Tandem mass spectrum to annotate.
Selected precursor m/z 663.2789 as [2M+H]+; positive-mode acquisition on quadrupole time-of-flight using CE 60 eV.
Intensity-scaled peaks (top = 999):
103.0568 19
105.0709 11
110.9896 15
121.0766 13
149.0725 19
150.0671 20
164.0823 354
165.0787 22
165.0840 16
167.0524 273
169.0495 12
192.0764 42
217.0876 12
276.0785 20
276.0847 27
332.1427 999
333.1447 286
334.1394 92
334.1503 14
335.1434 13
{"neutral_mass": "331.1354", "formula": "C17H21N3O2S", "groups": "amide; thiophene", "smiles": "Cn1nc2c(cc1=O)CN(C(=O)c1ccc(C(C)(C)C)s1)CC2"}
